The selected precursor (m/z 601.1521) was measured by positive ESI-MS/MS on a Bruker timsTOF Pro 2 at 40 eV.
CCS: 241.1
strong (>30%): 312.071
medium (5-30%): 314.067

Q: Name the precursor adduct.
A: [2M+Na]+
Q: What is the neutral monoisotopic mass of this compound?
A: 289.0806
Q: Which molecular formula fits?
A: C12H19NO3S2
Q: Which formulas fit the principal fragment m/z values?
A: 312.071 C12H19NNaO3S2+
